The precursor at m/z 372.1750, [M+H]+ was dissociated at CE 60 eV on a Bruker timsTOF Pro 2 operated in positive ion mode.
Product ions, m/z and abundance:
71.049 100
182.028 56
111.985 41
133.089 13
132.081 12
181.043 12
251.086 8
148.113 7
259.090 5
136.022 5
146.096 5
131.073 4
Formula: C20H25N3O2S
Smiles: Cc1cccc(N2CCN(C(=O)c3csc(C4CCCO4)n3)CC2)c1C
